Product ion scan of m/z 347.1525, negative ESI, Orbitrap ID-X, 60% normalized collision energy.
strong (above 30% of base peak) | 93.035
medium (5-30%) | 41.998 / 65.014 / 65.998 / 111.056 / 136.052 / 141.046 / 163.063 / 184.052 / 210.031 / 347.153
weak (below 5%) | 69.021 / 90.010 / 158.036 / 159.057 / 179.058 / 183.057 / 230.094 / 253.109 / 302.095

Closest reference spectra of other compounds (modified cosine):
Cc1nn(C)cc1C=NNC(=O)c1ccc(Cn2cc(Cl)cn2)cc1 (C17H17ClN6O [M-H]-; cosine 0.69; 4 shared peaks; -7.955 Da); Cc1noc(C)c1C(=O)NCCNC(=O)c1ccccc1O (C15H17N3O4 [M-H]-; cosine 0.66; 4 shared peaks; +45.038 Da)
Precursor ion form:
[M-H]-
What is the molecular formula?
C20H20N4O2
Precursor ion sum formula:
C20H19N4O2-
Fragment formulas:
230.094 C12H12N3O2-; 210.031 C11H4N3O2-; 184.052 C10H6N3O-; 183.057 C11H7N2O-; 163.063 C7H7N4O-; 141.046 C9H5N2-; 136.052 C6H6N3O-; 41.998 CNO-
